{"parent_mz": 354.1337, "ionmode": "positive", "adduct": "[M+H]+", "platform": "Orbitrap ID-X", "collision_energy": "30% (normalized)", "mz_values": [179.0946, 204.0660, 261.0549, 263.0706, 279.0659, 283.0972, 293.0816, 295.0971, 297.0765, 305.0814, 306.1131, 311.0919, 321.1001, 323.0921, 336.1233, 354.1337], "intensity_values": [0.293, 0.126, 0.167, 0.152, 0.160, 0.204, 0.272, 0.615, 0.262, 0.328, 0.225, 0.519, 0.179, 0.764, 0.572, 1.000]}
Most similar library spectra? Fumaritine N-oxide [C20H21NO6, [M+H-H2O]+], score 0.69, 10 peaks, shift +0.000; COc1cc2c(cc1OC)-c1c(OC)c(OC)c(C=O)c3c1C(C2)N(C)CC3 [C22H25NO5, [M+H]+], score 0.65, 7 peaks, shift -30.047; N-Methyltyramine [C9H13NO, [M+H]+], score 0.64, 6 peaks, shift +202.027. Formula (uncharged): C20H19NO5. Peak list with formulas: 336.1233 C20H18NO4+; 323.0921 C19H15O5+; 311.0919 C18H15O5+; 305.0814 C19H13O4+; 297.0765 C17H13O5+; 295.0971 C18H15O4+; 293.0816 C18H13O4+; 179.0946 C10H13NO2+. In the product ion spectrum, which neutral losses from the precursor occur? H2O (water) to 336.1233; CH5N (methylamine) to 323.0921. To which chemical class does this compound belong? Indanones. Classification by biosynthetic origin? Alkaloids; Tyrosine alkaloids; Aporphine alkaloids. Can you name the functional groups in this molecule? ketone, phenol, methoxy, tertiary amine, benzene ring. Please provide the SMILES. COc1cc2c(cc1O)C1(Cc3ccc4c(c3C1=O)OCO4)N(C)CC2. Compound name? Parfumine.
